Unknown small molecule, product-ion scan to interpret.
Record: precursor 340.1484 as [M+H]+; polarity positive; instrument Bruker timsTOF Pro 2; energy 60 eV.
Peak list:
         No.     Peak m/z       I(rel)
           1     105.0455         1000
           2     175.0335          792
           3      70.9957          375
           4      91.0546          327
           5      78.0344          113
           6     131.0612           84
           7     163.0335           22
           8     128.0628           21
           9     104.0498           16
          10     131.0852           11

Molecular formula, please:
C19H21N3OS
Enter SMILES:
CC(CO)(CNCc1csc(-c2ccccn2)n1)c1ccccc1
